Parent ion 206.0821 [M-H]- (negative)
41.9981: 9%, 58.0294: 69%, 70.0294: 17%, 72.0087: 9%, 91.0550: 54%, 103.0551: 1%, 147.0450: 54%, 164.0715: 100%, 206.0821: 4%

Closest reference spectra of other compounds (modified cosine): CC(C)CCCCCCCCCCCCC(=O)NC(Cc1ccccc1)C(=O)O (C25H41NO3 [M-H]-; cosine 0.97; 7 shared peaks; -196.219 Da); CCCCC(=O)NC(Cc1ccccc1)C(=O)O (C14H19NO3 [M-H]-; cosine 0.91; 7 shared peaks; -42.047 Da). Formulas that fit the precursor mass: C9H15F2NS (+0.2 ppm), C11H13NO3 (-0.8 ppm), C6H14ClN5O (+3.3 ppm), C5H14N5O2P (+4.2 ppm). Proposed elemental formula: C11H13NO3. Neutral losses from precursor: C2H2O (ketene) to 164.0715. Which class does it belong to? Carboxylic acids and derivatives / Amino acids, peptides, and analogues. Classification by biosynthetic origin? Amino acids and Peptides / Small peptides / Dipeptides. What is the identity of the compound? N-Acetyl-L-phenylalanine. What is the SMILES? CC(=O)NC(Cc1ccccc1)C(=O)O. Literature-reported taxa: Caenorhabditis elegans. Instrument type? Orbitrap ID-X. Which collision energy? NCE 30.
